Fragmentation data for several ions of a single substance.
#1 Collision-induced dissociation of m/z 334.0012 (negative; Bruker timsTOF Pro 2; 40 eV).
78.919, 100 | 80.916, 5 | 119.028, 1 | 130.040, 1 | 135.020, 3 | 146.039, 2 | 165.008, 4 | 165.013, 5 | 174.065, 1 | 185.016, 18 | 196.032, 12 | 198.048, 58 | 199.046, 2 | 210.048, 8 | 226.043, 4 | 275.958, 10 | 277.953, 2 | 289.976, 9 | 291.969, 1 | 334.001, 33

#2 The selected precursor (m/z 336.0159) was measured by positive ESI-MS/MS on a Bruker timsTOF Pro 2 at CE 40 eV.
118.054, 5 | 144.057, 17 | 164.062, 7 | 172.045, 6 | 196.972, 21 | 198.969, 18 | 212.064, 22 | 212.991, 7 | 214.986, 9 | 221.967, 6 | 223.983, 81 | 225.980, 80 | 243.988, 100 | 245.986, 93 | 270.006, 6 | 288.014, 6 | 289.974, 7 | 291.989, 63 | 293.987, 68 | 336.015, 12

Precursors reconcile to 335.0085 from 334.0012 as [M-H]-; 335.0086 from 336.0159 as [M+H]+.
Question: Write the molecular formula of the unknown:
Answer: C11H12BrF2N3O2
Question: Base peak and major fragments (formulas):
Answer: from the [M-H]- precursor, 289.976 C9H7BrF2N3O-; 226.043 C9H6F2N3O2-; 210.048 C9H6F2N3O-; 198.048 C8H6F2N3O-; 78.919 Br-
Question: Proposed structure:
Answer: O=C(Nc1cnc(N2CCOCC2)c(Br)c1)C(F)F
Question: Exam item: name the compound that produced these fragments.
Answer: N-[5-bromo-6-(morpholin-4-yl)pyridin-3-yl]-2,2-difluoroacetamide
